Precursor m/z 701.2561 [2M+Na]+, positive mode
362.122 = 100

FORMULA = C17H17N5O3
FRAGMENTS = 362.122 C17H17N5NaO3+
INSTRUMENT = Bruker timsTOF Pro 2
COLLISION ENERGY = 20 eV
CCS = 264.2
